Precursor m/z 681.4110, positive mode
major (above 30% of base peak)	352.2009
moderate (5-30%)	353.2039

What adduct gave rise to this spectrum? [2M+Na]+. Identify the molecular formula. C19H27N3O2. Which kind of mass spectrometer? Bruker timsTOF Pro 2. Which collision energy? 20/40/60 eV combined. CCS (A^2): 268.3.
